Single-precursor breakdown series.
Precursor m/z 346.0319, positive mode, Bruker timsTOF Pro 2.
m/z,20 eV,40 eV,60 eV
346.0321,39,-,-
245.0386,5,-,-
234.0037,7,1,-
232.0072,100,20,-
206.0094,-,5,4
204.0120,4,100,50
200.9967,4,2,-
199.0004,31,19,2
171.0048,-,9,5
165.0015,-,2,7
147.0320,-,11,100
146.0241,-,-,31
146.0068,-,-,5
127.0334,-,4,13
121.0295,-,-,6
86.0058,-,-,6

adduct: [M+H]+
fragments: 232.0072 C11H6NO3S+, 204.0120 C10H6NO2S+
formula: C15H11N3O3S2
smiles: CN(C(=O)c1cnc(-c2ccc3c(c2)OCO3)s1)c1nccs1
